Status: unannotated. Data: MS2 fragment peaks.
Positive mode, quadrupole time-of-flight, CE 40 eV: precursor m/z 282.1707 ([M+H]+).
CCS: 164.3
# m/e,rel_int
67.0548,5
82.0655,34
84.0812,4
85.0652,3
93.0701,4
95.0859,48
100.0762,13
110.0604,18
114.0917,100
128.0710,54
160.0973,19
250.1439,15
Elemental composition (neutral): C15H23NO4. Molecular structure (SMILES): COCC1(C(=O)O)CCCN1C(=O)CC1=CCCCC1.
